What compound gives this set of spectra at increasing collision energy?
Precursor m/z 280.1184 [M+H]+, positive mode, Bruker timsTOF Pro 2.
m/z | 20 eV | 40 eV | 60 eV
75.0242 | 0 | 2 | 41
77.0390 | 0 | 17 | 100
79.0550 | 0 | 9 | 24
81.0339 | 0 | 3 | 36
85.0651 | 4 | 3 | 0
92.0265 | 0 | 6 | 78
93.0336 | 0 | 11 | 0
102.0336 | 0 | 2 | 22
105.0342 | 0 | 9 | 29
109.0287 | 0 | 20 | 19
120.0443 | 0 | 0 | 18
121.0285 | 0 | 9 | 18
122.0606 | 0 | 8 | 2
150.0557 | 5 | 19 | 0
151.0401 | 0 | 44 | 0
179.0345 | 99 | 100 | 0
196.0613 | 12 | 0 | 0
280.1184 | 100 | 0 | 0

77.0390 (C6H5+) becomes the base peak at high energy, while 280.1184 (C14H18NO5+) holds that role at low energy.
fragments: 196.0613 C9H10NO4+; 179.0345 C9H7O4+; 151.0401 C8H7O3+; 150.0557 C8H8NO2+; 121.0285 C7H5O2+; 120.0443 C7H6NO+; 109.0287 C6H5O2+; 105.0342 C7H5O+
formula: C14H17NO5
smiles: CC1(NC(=O)c2cccc(OCC(=O)O)c2)CCOC1
